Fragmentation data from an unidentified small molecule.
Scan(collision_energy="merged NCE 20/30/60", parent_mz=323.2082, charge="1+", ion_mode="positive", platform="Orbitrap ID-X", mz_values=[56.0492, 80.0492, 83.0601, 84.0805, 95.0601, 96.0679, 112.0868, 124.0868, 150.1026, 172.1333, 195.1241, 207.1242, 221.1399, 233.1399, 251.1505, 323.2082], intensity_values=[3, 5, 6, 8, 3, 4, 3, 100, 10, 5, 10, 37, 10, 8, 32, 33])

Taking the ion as [M+H]+, the neutral mass is 323.2082 - 1.0073 = 322.2009 Da.
Even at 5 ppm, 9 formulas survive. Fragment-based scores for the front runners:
C9H26N10OS -0.8 ppm, 67%
C16H26N4O3 +1.3 ppm, 100%
C14H28F2N4S +2.0 ppm, 67%
C16H34O2S2 +2.8 ppm, 40%
C10H27N8O2P +4.5 ppm, 77%
Record: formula C16H26N4O3; mass accuracy +1.3 ppm; RDBE 6; chosen by fragment support.
Fragment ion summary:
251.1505 C12H19N4O2+, loss of C4H8O
233.1399 C12H17N4O+, loss of C4H10O2
221.1399 C11H17N4O+, loss of C5H10O2
207.1242 C10H15N4O+, loss of C6H12O2
195.1241 C9H15N4O+, loss of C7H12O2
150.1026 C8H12N3+, loss of C8H15NO3
124.0868 C6H10N3+, loss of C10H17NO3
Proposed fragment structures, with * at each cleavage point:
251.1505 *C(CO)CN(*)C1CCN(c2cc(C)nn2C)C1=O
221.1399 *CN(C*)C1CCN(c2cc(C)nn2C)C1=O
195.1241 *N(*)C1CCN(c2cc(C)nn2C)C1=O
124.0868 *CN(*)c1cc(C)nn1C
The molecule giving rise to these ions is Cc1cc(N2CCC(N3CC(CO)OC(C)(C)C3)C2=O)n(C)n1 (C16H26N4O3).
